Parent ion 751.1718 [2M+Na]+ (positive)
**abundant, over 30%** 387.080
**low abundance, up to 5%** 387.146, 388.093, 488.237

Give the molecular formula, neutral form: C17H20N2O3S2. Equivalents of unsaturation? 9. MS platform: Bruker timsTOF Pro 2. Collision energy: 20 eV. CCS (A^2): 273.2.
